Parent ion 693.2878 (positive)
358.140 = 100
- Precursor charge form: [2M+Na]+
- Enter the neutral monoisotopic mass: 335.1495
- Which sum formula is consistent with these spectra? C17H17N7O
- Determine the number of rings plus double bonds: 13
- Which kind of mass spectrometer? Bruker timsTOF Pro 2
- Which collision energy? 20 eV
- Collision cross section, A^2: 245.0
